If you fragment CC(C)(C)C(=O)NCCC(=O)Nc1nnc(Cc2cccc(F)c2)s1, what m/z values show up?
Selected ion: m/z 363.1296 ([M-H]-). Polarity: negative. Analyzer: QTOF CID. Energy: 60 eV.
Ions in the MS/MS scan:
196.1093, 100
166.0124, 15
154.0868, 8 [C8H12NO2-]
134.0417, 12
100.0758, 30 [C5H10NO-]
95.0244, 47 [C4H3N2O-]
83.0246, 41 [C3H3N2O-]
72.9858, 46
